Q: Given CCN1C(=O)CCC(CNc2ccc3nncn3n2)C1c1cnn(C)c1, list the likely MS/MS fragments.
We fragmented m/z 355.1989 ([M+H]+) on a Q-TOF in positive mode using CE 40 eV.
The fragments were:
high [30-100%]: 148.062 [C6H6N5+]. mid [5-30%]: 121.051 [C5H5N4+], 121.077 [C7H9N2+], 133.077 [C8H9N2+], 163.087 [C9H11N2O+], 208.145 [C11H18N3O+]. low [0-5%]: 136.062 [C5H6N5+], 175.087 [C10H11N2O+].
Ion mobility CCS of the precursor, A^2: 185.9
